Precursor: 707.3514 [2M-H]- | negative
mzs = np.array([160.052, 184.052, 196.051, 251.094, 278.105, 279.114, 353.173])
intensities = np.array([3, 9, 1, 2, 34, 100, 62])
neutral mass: 354.1804
formula: C18H22N6O2
fragments: 353.173 C18H21N6O2-; 278.105 C15H12N5O-; 184.052 C10H6N3O-
smiles: CN1CCOC(CNc2nc3ccccc3c(=O)[nH]2)C1c1ccnn1C
instrument: Bruker timsTOF Pro 2
collision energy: 60 eV
ccs: 262.5
